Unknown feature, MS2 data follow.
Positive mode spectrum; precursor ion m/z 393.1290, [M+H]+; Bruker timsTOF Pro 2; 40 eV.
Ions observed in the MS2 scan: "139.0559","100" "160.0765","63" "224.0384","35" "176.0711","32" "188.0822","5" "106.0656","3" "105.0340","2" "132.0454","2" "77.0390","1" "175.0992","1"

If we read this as [M+H]+, the neutral should be 393.1290 - 1.0073 = 392.1217 Da.
formula_candidates=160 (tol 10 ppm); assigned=C19H21FN2O4S; error=+2.8 ppm; rdbe=10
Fragment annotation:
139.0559 C8H8FO+, loss of C11H14N2O3S
106.0656 C7H8N+, loss of C12H14FNO4S
Final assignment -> N-[(3-fluoro-4-methoxyphenyl)methyl]-N-methyl-4-(2-oxopyrrolidin-1-yl)benzene-1-sulfonamide, C19H21FN2O4S, COc1ccc(CN(C)S(=O)(=O)c2ccc(N3CCCC3=O)cc2)cc1F
